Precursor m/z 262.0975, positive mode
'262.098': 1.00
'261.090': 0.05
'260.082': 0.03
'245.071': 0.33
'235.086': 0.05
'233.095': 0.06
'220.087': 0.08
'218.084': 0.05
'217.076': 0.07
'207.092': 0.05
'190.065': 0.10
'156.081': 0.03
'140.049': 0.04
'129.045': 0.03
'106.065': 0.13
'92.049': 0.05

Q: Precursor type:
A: [M+H]+
Q: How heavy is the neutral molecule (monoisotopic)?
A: 261.0902
Q: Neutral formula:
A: C16H11N3O
Q: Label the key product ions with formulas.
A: 261.090 C16H11N3O+; 245.071 C16H9N2O+; 233.095 C15H11N3+; 218.084 C15H10N2+; 217.076 C15H9N2+
Q: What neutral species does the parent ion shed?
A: H3N (ammonia) to 245.071
Q: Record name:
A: 9-amino-5-imino-5h-benzo[a]phenoxazine
Q: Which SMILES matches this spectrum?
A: N=c1cc2oc3cc(N)ccc3nc-2c2ccccc12
Q: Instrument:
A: Orbitrap ID-X
Q: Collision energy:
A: NCE 60%
